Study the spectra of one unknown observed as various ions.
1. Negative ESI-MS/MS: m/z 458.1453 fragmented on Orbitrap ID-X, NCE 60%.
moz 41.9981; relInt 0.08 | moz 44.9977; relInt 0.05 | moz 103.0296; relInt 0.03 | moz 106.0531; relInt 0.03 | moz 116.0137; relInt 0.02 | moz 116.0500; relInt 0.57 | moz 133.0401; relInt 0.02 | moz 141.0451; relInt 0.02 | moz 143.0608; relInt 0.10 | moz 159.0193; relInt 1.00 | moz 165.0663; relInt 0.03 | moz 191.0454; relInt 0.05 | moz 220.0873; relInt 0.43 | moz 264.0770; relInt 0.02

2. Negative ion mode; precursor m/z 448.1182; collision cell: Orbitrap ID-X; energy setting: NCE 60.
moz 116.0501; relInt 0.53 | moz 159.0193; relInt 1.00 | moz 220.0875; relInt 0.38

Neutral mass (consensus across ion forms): 413.1471 from 458.1453 as [M+HCOO]-; 413.1488 from 448.1182 as [M+Cl]-
Q: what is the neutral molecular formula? C23H19N5O3. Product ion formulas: from the [M+Cl]- precursor, 220.0875 C14H10N3-, 159.0193 C8H3N2O2-. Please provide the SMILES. COC(=O)Nc1ccc(NC(=O)c2cn(-c3ccccc3)nc2-c2cccnc2)cc1.
